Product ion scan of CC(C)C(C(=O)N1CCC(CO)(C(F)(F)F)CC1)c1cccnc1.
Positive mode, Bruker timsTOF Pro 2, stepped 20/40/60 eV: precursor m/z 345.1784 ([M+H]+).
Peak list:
**DOMINANT (> 30 %)** 345.1801 [C17H24F3N2O2+] 120.0812 [C8H10N+]
**INTERMEDIATE (5–30 %)** 136.1127 120.0449 [C7H6NO+] 93.0576 [C6H7N+] 134.0970 92.0500 [C6H6N+] 162.0919 [C10H12NO+]
Collision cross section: 180.6
